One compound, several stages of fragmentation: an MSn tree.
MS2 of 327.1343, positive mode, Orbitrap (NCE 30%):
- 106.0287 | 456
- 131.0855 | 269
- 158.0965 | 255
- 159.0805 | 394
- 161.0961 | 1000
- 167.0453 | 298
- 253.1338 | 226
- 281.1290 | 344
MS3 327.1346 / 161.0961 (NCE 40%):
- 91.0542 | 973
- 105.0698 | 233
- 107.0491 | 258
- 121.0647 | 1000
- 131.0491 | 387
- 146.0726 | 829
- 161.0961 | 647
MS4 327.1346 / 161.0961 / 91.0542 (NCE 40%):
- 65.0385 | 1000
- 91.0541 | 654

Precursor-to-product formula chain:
C18H19N2O4+, minus C7H6N2O3 gives C11H13O+, minus C4H6O gives C7H7+
{"adduct": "[M+H]+", "formula": "C18H18N2O4", "smiles": "c1(OC)ccc(C(NC(=O)c2cc(C(=O)O)ccn2)C2CC2)cc1"}
